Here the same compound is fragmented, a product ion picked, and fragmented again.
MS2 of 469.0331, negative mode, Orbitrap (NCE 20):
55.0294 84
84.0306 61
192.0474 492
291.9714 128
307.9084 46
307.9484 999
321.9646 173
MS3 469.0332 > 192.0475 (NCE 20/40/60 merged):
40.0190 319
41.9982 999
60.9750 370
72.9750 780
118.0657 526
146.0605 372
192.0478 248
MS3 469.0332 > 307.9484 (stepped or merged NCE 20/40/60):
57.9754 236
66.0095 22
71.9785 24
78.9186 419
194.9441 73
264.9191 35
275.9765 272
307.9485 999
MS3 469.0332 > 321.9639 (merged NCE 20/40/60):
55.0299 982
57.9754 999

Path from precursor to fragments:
C21H18BrN4O2S- -(C10H11NO)-> C11H7BrN3OS-
C21H18BrN4O2S- -(C9H9NO)-> C12H9BrN3OS-
Adduct: [M-H]-
Formula: C21H19BrN4O2S
Smiles: CC(NC(=O)CSc1nnc(-c2cc3cc(Br)ccc3o2)n1C)c1ccccc1
Name: 2-{[5-(5-bromo-1-benzofuran-2-yl)-4-methyl-4H-1,2,4-triazol-3-yl]sulfanyl}-N-(1-phenylethyl)acetamide
